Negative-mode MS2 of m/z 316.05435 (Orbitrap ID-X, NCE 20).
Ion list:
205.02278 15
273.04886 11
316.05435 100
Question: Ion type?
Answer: [M-H]-
Question: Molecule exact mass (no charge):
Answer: 317.0623
Question: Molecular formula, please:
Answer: C12H10F3N3O4
Question: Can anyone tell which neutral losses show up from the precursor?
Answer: CHNO (isocyanic acid) to 273.04886
Question: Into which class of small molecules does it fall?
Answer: Imidazolidines
Question: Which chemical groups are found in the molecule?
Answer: imide; nitro; urea; benzene ring; trifluoromethyl
Question: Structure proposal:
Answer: FC(F)(F)c1cc(N2C(=O)NC(C)(C)C2=O)ccc1[N+](=O)[O-]
Question: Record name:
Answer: nilutamide
